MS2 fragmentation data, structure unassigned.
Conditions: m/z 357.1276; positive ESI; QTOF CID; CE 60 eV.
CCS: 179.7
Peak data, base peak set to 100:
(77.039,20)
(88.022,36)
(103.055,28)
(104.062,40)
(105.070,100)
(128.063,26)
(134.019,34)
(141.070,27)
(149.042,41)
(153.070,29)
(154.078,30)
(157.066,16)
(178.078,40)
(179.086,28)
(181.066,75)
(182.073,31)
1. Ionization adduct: [M+H]+
2. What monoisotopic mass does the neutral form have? 356.1195
3. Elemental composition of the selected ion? C19H21N2O3S+
4. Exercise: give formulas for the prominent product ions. 181.066 C13H9O+, 105.070 C8H9+, 104.062 C8H8+
5. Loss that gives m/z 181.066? C6H12N2O2S
6. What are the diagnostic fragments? 77.039 = phenyl
7. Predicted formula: C19H20N2O3S
8. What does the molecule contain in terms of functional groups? amide; lactam; thioether; benzene ring
9. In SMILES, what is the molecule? O=C(CN1CSCC1=O)NCc1cccc(COc2ccccc2)c1
